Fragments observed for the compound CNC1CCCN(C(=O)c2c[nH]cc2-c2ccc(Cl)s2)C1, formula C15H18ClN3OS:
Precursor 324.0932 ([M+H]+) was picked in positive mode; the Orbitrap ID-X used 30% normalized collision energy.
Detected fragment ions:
mz|Int.|Annotation
84.080|100|C5H10N+
115.123|86|C6H15N2+
141.102|3|C7H13N2O+
209.978|51|C9H5ClNOS+
293.052|3|C14H14ClN2OS+
